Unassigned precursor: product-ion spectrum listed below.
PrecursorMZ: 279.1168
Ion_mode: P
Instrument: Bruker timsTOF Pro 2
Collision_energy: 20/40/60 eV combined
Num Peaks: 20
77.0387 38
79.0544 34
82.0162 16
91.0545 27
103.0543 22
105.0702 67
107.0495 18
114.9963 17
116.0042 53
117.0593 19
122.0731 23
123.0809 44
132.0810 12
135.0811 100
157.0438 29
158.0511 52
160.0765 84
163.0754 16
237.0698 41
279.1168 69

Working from [M+H]+: M = 279.1168 - 1.0073 = 278.1095 Da.
A 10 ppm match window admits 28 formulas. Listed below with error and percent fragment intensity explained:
C11H19FN2O3S -1.9 ppm, 75%
C14H18N2O2S +2.2 ppm, 97%
C9H13F3N6O -2.8 ppm, 71%
C9H19ClN6S +5.3 ppm, 84%
C7H15FN8OS +7.8 ppm, 92%
The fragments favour C14H18N2O2S (+2.2 ppm; RDBE 7).
Fragments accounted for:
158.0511 C6H10N2OS+, loss of C8H9O
135.0811 C9H11O+, loss of C5H8N2OS
123.0809 C8H11O+, loss of C6H8N2OS
116.0042 C3H4N2OS+, loss of C11H15O
105.0702 C8H9+, loss of C6H10N2O2S
Assign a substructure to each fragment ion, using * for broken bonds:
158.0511 *Cc1nnc(SCCC)o1
135.0811 *COc1cc(C)ccc1C
123.0809 *Oc1cc(C)ccc1C
105.0702 *c1cc(C)ccc1C
Result: 2-[(2,5-dimethylphenoxy)methyl]-5-(propylsulfanyl)-1,3,4-oxadiazole | C14H18N2O2S | CCCSc1nnc(COc2cc(C)ccc2C)o1
